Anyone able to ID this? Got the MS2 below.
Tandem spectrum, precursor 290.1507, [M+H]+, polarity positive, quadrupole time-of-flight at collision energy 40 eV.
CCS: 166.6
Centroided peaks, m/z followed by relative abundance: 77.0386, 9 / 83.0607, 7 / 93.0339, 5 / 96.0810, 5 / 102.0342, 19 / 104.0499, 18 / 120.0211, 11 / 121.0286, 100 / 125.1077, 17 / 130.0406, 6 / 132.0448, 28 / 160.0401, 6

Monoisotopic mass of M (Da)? 289.1426. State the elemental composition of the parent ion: C15H20N3O3+. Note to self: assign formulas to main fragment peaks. 160.0401 C9H6NO2+; 132.0448 C8H6NO+; 125.1077 C7H13N2+; 121.0286 C7H5O2+; 104.0499 C7H6N+; 102.0342 C7H4N+; 83.0607 C4H7N2+; 77.0386 C6H5+. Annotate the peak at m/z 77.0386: C6H5+. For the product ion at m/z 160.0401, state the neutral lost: C6H14N2O. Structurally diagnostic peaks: 77.0386 = phenyl. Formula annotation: C15H19N3O3. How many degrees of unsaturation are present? 8. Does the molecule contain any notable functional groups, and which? amide; benzene ring. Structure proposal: CC(C)CCc1noc(COc2ccccc2C(N)=O)n1.
